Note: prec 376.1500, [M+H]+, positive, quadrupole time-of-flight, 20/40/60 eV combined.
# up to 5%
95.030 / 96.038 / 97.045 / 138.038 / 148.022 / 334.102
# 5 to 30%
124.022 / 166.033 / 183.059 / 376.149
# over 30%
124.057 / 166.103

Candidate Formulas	C14H25F3NO5P (+1.3 ppm), C19H22FN3O2S (+2.8 ppm), C11H26N3O9P (+5.5 ppm); 98 CHNOPSFCl formulas within 10 ppm
Formula	C19H22FN3O2S
Fragments	183.059 C8H11N2OS+; 166.103 C10H13FN+; 124.057 C7H7FN+; 97.045 C6H6F+; 96.038 C6H5F+
Smiles	CC(C)N(CC(=O)Nc1ccccc1SCC(N)=O)c1ccc(F)cc1
